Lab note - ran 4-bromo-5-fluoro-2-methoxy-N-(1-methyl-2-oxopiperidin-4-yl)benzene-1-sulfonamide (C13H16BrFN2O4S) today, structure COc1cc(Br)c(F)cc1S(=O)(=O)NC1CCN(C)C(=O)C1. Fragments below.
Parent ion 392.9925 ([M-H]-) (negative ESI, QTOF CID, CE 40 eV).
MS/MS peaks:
strong (>30%): 202.939 281.925
medium (5-30%): 72.046 77.966 78.918 125.073 282.923 392.994
